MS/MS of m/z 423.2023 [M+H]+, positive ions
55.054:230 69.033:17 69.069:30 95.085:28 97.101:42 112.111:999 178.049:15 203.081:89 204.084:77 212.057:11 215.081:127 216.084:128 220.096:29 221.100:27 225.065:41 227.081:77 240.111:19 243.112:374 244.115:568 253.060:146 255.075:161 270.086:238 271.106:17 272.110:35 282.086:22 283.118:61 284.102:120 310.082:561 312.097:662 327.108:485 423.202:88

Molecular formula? C23H26N4O4
Substructures: amide, methoxy, benzene ring, pyridine, pyrimidine
Assigned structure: COc1ccc(-n2c(=O)n(C)c(=O)c3cc(C(=O)NC4CCCCCC4)cnc32)cc1
Which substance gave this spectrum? N-CYCLOHEPTYL-1-(4-METHOXYPHENYL)-3-METHYL-2,4-DIOXO-1H,2H,3H,4H-PYRIDO[2,3-D]PYRIMIDINE-6-CARBOXAMIDE
Instrument: Orbitrap ID-X
CE: 45% (normalized)
